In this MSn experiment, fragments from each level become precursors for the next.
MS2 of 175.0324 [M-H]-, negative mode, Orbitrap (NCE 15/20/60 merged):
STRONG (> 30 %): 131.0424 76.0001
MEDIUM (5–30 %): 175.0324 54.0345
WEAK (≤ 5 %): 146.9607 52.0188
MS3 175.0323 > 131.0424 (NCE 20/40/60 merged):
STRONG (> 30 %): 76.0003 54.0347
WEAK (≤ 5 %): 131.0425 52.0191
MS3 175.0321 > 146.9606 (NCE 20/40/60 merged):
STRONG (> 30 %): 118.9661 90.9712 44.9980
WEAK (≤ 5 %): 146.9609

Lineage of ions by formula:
C6H5F2N2O2- -(CO2)-> C5H5F2N2-
1. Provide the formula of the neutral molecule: C6H6F2N2O2
2. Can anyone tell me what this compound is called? 3-(DIFLUOROMETHYL)-1-METHYL-1H-PYRAZOLE-5-CARBOXYLIC ACID
3. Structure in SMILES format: O=C(O)c1cc(C(F)F)nn1C
